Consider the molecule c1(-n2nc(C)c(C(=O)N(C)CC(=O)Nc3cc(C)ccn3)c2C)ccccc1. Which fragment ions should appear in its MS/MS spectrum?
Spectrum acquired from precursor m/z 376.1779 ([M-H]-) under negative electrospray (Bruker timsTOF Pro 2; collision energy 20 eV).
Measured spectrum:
S [over 30%]: 268.109, 376.178
M [5 to 30%]: 242.130, 107.062
